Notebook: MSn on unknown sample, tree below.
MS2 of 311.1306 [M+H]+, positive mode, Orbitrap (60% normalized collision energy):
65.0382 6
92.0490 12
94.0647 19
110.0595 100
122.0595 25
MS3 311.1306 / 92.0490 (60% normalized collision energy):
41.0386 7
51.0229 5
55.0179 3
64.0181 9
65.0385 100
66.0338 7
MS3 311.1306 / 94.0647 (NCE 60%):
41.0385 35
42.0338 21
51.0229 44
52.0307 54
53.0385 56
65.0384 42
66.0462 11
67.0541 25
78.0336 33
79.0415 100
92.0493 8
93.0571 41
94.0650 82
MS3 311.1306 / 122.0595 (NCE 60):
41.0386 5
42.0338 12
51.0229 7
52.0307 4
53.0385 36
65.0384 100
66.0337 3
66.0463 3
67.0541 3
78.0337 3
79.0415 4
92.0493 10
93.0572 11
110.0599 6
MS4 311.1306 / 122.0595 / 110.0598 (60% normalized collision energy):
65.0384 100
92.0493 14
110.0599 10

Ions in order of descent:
C17H16FN4O+, minus C11H10FN3O gives C6H6N+
C17H16FN4O+, minus C11H8FN3O gives C6H8N+
C17H16FN4O+, minus C10H8FN3 gives C7H8NO+, minus C gives C6H8NO+
Question: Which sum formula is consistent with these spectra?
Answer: C17H15FN4O
Question: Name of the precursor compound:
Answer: 5-Fluoro-N-[(2-methoxypyridin-3-yl)methyl]-6-phenylpyrimidin-4-amine
Question: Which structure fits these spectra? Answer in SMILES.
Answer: COc1ncccc1CNc1ncnc(-c2ccccc2)c1F
